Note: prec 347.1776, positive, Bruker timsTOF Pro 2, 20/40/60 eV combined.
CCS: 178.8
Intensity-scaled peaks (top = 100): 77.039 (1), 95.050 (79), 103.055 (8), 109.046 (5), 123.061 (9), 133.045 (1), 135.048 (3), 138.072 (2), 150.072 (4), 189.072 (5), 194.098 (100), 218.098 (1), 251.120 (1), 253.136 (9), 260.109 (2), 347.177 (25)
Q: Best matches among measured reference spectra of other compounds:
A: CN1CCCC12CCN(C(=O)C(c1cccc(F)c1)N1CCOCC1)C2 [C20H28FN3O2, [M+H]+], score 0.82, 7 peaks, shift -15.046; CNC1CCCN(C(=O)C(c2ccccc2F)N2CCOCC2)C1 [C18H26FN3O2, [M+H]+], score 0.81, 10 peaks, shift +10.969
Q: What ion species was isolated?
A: [M+H]+
Q: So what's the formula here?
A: C19H23FN2O3
Q: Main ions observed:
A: 253.136 C13H18FN2O2+, 194.098 C11H13FNO+, 189.072 C12H10FO+, 109.046 C7H6F+, 95.050 C6H7O+
Q: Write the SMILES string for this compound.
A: Cc1ccc(CN(C)C(=O)C(c2cccc(F)c2)N2CCOCC2)o1
Q: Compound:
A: 2-(3-fluorophenyl)-N-methyl-N-[(5-methylfuran-2-yl)methyl]-2-(morpholin-4-yl)acetamide
